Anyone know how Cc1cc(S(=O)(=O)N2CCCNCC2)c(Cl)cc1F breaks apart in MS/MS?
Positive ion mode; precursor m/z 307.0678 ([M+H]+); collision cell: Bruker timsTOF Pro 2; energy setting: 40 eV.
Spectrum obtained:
- s, over 30%: 99.0929 [C5H11N2+]	206.9687 [C7H5ClFO2S+]
- m, 5 to 30%: 85.0773 [C4H9N2+]	143.0066 [C7H5ClF+]	159.0017	171.0128	250.0103 [C9H10ClFNO2S+]	307.0683 [C12H17ClFN2O2S+]
- w, up to 5%: 68.0511 [C4H6N+]	70.0668 [C4H8N+]	279.0379 [C10H13ClFN2O2S+]
